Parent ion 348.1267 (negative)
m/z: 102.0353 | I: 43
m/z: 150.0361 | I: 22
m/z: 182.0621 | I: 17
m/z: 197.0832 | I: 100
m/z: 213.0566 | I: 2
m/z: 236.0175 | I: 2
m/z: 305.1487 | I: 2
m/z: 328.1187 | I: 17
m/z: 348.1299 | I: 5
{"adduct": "[M-H]-", "formula": "C19H16FN5O", "fragments": "328.1187 C19H14N5O-; 197.0832 C11H9N4-; 150.0361 C8H5FNO-; 102.0353 C7H4N-", "groups": "amide, nitrile, benzene ring, aryl fluoride", "smiles": "Cc1nnc(-c2cccc(C#N)c2)n1CC(=O)NCc1ccccc1F", "instrument": "Bruker timsTOF Pro 2", "collision_energy": "20 eV", "ccs": "201.2"}
